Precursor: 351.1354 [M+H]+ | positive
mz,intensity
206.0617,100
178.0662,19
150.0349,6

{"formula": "C17H19FN2O5", "groups": "carboxylic acid; amide; lactam; benzene ring; morpholine; aryl fluoride", "smiles": "O=C(O)CC1CN(C(=O)c2cc(N3CCCC3=O)ccc2F)CCO1", "name": "2-{4-[2-fluoro-5-(2-oxopyrrolidin-1-yl)benzoyl]morpholin-2-yl}acetic acid", "instrument": "Bruker timsTOF Pro 2", "collision_energy": "40 eV", "ccs": "175.9"}
